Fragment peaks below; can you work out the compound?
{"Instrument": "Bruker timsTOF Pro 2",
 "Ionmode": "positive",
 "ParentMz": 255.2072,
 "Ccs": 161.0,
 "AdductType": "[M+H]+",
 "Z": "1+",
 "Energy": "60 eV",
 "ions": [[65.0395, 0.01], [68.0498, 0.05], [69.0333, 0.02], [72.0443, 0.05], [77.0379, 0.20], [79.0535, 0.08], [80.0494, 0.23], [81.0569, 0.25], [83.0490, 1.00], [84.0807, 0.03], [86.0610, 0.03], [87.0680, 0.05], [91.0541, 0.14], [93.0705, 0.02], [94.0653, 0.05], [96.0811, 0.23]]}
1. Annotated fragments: 96.0811 C6H10N+; 91.0541 C7H7+; 83.0490 C5H7O+; 81.0569 C5H7N+; 80.0494 C5H6N+; 79.0535 C6H7+; 77.0379 C6H5+; 72.0443 C3H6NO+
2. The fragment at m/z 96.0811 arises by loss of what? C8H17NO2
3. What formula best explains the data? C14H26N2O2
4. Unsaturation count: 3
5. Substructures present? amide; secondary amine
6. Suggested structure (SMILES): CCNC(=O)C(C)(C)CNC1CC2OCCCC12
